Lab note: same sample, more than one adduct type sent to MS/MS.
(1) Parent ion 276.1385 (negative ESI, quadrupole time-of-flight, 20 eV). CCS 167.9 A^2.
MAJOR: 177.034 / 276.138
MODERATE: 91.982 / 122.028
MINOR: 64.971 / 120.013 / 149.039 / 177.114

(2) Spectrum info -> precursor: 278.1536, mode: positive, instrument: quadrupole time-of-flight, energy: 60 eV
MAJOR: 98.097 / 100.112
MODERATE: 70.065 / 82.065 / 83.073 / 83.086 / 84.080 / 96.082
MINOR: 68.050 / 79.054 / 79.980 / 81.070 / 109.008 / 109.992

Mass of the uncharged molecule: 277.1458 from 276.1385 as [M-H]-, 277.1463 from 278.1536 as [M+H]+.
FORMULA	C11H23N3O3S
FRAGMENTS	from the [M-H]- precursor, 177.034 C5H9N2O3S-; 122.028 C3H8NO2S-; 91.982 CH2NO2S-; 64.971 HO2S-
SMILES	O=S(=O)(NCC(=O)NCCC)N1CCCCC1C
